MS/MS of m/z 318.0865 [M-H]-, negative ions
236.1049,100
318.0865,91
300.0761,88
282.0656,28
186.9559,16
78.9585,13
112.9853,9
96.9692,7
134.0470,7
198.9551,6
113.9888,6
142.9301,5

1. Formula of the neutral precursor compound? C9H23NO7P2
2. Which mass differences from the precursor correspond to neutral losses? H2O (water) to 300.0761, H4O2 (two waters) to 282.0656
3. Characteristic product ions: 96.9692 = dihydrogen phosphate; 78.9585 = metaphosphate
4. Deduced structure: CCCCCN(C)CCC(O)(P(=O)(O)O)P(=O)(O)O
5. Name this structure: Ibandronic Acid
6. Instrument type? Orbitrap ID-X
7. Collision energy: NCE 20%
